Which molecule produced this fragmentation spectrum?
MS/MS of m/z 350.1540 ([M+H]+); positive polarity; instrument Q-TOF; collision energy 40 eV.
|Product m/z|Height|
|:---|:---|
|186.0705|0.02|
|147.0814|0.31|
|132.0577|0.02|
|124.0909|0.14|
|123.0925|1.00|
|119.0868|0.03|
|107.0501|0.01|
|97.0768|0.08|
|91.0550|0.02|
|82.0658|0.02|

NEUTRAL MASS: 349.1460
PRECURSOR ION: C17H24N3O3S+
FRAGMENTS: 147.0814 C10H11O+, 123.0925 C7H11N2+, 97.0768 C5H9N2+
DIAGNOSTIC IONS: 91.0550 = benzyl/tropylium
FORMULA: C17H23N3O3S
RDBE: 8
GROUPS: sulfonamide; benzene ring; pyrazole
SMILES: C(CS(=O)(=O)NC(C)c1cn(C)nc1C)c1ccc2c(c1)CCO2
